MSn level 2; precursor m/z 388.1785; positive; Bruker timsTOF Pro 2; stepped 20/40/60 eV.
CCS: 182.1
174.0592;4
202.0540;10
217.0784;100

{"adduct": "[M+H]+", "formula": "C19H22FN5O3", "smiles": "CCc1c(C(=O)N(C)Cc2nc(CCOC)no2)cnn1-c1ccc(F)cc1"}
